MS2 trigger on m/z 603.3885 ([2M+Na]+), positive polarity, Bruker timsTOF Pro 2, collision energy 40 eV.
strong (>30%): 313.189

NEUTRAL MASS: 290.1994
FORMULA: C17H26N2O2
